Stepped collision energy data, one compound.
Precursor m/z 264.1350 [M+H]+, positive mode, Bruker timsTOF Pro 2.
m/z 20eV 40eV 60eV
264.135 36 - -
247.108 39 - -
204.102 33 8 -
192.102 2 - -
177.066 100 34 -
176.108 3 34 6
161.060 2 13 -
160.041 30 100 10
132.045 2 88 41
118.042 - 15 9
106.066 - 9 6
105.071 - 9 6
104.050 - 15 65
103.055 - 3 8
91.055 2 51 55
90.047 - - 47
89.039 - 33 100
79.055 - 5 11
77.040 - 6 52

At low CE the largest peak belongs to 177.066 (C9H9N2O2+); by high CE, 89.039 (C7H5+) is largest.
1. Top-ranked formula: C13H17N3O3
2. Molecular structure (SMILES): NC(=O)NCc1ccc(C(=O)N2CCOCC2)cc1
